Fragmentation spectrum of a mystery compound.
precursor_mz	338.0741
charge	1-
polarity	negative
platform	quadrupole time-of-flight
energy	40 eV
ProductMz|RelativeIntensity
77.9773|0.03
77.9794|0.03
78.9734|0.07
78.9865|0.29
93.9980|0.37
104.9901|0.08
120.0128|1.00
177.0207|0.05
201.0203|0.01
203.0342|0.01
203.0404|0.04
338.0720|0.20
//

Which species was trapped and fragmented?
[M-H]-
Write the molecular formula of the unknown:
C15H18ClN3O2S
Candidate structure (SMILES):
CS(=O)(=O)NC1CCN(c2ccnc3cc(Cl)ccc23)CC1
